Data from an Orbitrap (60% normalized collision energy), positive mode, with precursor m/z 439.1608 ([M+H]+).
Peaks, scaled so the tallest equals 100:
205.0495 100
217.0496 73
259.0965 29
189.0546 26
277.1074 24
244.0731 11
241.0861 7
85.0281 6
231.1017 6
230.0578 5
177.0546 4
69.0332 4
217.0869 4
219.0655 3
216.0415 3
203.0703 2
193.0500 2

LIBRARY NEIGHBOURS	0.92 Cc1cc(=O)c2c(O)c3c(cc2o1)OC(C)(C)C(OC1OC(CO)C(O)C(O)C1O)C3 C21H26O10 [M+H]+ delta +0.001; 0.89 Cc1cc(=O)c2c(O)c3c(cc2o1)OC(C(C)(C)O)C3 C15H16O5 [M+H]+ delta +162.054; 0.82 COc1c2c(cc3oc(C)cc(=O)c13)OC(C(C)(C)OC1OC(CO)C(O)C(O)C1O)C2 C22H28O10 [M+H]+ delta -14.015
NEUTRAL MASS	438.1526
FORMULA	C21H26O10
FRAGMENTS	277.1074 C15H17O5+; 259.0965 C15H15O4+; 217.0496 C12H9O4+; 205.0495 C11H9O4+; 189.0546 C11H9O3+
CLASS	Organoheterocyclic compounds > Benzopyrans > 1-benzopyrans
NP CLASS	Polyketides / Chromanes / Chromones
NAME	Monnieriside g
SMILES	CC(C)(OC1OC(CO)C(O)C(O)C1O)C1Cc2c(cc3oc(C)cc(=O)c3c2O)O1
